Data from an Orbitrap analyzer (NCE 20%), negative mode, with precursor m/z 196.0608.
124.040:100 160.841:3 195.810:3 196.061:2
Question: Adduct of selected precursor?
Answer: [M-H]-
Question: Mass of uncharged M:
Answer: 197.0688
Question: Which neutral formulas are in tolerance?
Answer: C7H13F2NOS (-2.6 ppm), C10H12FNS (+3.2 ppm), C9H11NO4 (-3.7 ppm)
Question: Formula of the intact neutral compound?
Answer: C9H11NO4
Question: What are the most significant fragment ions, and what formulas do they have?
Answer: 124.040 C6H6NO2-
Question: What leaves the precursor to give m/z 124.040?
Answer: C3H4O2
Question: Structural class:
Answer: Organoheterocyclic compounds / Pyridines and derivatives
Question: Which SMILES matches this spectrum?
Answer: C(=O)(O)CCn1c(C)cc(O)cc1=O
Question: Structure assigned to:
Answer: 3-(4-hydroxy-6-methyl-2-oxo-1,2-dihydropyridin-1-yl)propanoic acid
